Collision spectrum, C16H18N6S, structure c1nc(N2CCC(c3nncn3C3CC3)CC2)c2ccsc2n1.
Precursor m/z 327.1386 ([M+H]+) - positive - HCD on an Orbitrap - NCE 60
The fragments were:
{"data": [[41.038, 19, "C3H5+"], [82.065, 37, "C5H8N+"], [96.055, 41, "C4H6N3+"], [108.055, 22, "C5H6N3+"], [109.063, 42, "C5H7N3+"], [134.071, 18, "C7H8N3+"], [136.087, 34, "C7H10N3+"], [150.024, 19], [150.102, 19, "C8H12N3+"], [151.019, 37, "C6H5N3S+"], [151.098, 27, "C7H11N4+"], [163.032, 23, "C8H7N2S+"], [164.027, 33, "C7H6N3S+"], [176.028, 56, "C8H6N3S+"], [176.118, 33, "C10H14N3+"], [178.043, 98, "C8H8N3S+"], [188.027, 17, "C9H6N3S+"], [190.043, 100, "C9H8N3S+"], [216.059, 60, "C11H10N3S+"], [217.042, 30]]}
